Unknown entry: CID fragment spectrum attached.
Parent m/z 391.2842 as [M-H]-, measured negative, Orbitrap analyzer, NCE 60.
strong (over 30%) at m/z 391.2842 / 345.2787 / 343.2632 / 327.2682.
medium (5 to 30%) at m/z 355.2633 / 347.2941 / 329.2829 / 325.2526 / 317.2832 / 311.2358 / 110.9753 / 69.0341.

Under [M-H]-, neutral M equals 391.2842 + 1.0073 = 392.2915 Da.
Tolerance 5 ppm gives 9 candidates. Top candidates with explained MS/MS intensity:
C18H41N4O3P -0.4 ppm, 18%
C19H41ClN4O2 -0.8 ppm, 64%
C17H37FN6O3 +0.9 ppm, 11%
C24H40O4 -3.0 ppm, 86%
C17H40N6O2S -4.8 ppm, 73%
For C24H40O4, m/z 327.2682 corresponds to C23H35O-; C17H40N6O2S offers no such fragment.
The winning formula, C24H40O4, shows a -3.0 ppm deviation and RDBE 5.
My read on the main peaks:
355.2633 C24H35O2-, loss of two waters (H4O2)
347.2941 C23H39O2-, loss of carbon dioxide (CO2)
345.2787 C23H37O2-, loss of formic acid (or H2O + CO) (CH2O2)
343.2632 C23H35O2-, loss of CH4O2
329.2829 C23H37O-, loss of CH2O3
327.2682 C23H35O-, loss of CH4O3
317.2832 C22H37O-, loss of C2H2O3
311.2358 C22H31O-, loss of C2H8O3
69.0341 C4H5O-, loss of C20H34O3
Suggested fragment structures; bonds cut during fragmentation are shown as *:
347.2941 *CCC(C)C1CCC2C3CCC4CC(O)CCC4(C)C3CC(O)C12C
345.2787 *CCC(C)C1CCC2C3CCC4CC(O)CCC4(C)C3CC(O)C12C
69.0341 *CCC(O)C*
Which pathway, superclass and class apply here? Terpenoids > Steroids > Cholane steroids
Which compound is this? Deoxycholic acid, C24H40O4, SMILES CC(CCC(=O)O)C1CCC2C3CCC4CC(O)CCC4(C)C3CC(O)C12C.
